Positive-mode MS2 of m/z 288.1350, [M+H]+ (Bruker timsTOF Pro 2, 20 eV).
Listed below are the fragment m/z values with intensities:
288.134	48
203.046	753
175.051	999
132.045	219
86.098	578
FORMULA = C15H17N3O3
SMILES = CC1CCN(C(=O)Cn2c(=O)[nH]c(=O)c3ccccc32)C1
